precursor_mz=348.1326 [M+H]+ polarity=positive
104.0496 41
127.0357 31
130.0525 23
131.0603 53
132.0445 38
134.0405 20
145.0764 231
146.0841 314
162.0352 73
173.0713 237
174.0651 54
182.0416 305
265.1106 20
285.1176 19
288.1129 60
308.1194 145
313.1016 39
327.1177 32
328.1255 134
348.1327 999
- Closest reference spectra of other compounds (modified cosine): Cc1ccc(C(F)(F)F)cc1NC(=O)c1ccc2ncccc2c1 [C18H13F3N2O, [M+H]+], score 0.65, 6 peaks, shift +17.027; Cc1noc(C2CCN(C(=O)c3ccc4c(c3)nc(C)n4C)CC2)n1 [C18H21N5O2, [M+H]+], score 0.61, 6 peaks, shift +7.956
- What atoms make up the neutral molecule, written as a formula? C18H16F3N3O
- For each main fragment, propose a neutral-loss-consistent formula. 308.1194 C18H15FN3O+; 182.0416 C9H6F2NO+; 173.0713 C10H9N2O+; 146.0841 C9H10N2+; 145.0764 C9H9N2+
- What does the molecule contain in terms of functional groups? amide, benzene ring, imidazole, trifluoromethyl
- Elucidated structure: Cc1ccc(NC(=O)c2ccc3c(c2)nc(C)n3C)cc1C(F)(F)F
- Which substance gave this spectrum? 1,2-dimethyl-N-[4-methyl-3-(trifluoromethyl)phenyl]-1H-1,3-benzodiazole-5-carboxamide
- MS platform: Bruker timsTOF Pro 2
- CE: stepped 20/40/60 eV
- Collision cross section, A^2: 187.7
